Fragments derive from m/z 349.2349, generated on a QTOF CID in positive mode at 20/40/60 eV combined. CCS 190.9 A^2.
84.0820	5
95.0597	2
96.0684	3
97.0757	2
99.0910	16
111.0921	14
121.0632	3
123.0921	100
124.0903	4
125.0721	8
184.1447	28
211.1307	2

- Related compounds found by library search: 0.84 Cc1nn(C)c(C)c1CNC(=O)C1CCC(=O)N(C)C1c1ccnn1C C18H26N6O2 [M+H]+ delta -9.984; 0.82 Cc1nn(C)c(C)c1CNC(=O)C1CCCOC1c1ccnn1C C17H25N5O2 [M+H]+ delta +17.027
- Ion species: [M+H]+
- Molecular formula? C17H28N6O2
- Putative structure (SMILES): CCc1nn(C)cc1CNC(=O)N1CCN(CC(=O)NC2CC2)CC1
- Chemical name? 4-[(cyclopropylcarbamoyl)methyl]-N-[(3-ethyl-1-methyl-1H-pyrazol-4-yl)methyl]piperazine-1-carboxamide
